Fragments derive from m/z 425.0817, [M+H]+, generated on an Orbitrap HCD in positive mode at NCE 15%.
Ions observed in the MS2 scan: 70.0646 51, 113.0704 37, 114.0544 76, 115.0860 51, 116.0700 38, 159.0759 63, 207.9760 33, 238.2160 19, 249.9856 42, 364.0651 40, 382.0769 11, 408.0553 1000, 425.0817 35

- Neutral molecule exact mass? 424.0746
- Which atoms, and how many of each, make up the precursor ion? C17H22BrN4O4+
- What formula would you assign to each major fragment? 408.0553 C17H19BrN3O4+; 364.0651 C16H19BrN3O2+; 249.9856 C11H9BrNO+; 159.0759 C6H11N2O3+; 116.0700 C5H10NO2+; 115.0860 C5H11N2O+; 114.0544 C5H8NO2+; 70.0646 C4H8N+
- formula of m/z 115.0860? C5H11N2O+
- Neutral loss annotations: H3N (ammonia) to 408.0553
- Molecular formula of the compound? C17H21BrN4O4
- How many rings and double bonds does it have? 9
- What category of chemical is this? Amino acids, peptides, and analogues
- What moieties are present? carboxylic acid, amide, urea, benzene ring, indole, aryl bromide
- Connectivity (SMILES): NC(=O)NCCCC(NC(=O)CCn1ccc2c(Br)cccc21)C(=O)O
- So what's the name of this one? EiM08-12025
